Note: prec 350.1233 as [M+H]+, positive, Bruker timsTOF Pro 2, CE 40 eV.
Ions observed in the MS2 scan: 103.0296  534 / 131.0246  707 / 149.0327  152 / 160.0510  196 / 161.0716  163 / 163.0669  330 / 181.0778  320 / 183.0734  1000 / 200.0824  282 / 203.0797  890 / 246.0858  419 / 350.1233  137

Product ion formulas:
246.0858 C10H11F3N3O+; 203.0797 C9H10F3N2+; 183.0734 C9H9F2N2+; 131.0246 C7H3N2O+; 103.0296 C6H3N2+
Q: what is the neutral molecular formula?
C16H14F3N5O
Rings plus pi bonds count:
11
Key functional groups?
amide; nitrile; pyridine; imidazole; trifluoromethyl
Assigned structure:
N#Cc1ccc(C(=O)NCC2CCc3nc(C(F)(F)F)cn3C2)nc1
